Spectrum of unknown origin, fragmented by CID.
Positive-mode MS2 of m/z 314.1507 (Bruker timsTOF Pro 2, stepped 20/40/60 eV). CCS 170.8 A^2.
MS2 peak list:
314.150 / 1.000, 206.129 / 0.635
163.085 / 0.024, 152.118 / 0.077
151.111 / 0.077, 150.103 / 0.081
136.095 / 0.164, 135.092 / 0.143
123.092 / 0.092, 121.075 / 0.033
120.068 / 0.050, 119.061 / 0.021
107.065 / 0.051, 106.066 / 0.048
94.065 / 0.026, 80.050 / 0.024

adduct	[M+H]+
formula	C17H19N3O3
smiles	CN(C)c1cc(CNC(=O)C2COc3ccccc3O2)ccn1
name	N-{[2-(dimethylamino)pyridin-4-yl]methyl}-2,3-dihydro-1,4-benzodioxine-2-carboxamide
